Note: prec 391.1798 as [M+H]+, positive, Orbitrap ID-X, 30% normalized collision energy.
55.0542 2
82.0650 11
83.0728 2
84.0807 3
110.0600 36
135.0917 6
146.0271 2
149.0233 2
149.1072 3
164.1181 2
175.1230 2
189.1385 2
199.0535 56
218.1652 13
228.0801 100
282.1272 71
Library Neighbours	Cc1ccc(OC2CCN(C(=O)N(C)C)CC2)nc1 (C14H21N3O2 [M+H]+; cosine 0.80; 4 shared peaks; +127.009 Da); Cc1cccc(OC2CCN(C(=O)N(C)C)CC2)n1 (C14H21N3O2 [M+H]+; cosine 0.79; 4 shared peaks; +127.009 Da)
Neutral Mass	390.1726
Candidate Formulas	C19H26N4O3S (-0.1 ppm), C14H29F2N2O6P (-1.6 ppm), C20H27N2O4P (+4.3 ppm); 54 CHNOPSFCl formulas within 5 ppm
Formula	C19H26N4O3S
Fragments	282.1272 C13H20N3O2S+, 228.0801 C9H14N3O2S+, 199.0535 C8H11N2O2S+, 135.0917 C8H11N2+, 110.0600 C6H8NO+, 84.0807 C5H10N+, 82.0650 C5H8N+
Smiles	Cc1cccnc1OC1CCN(S(=O)(=O)c2c3c(nn2C)CCCC3)CC1
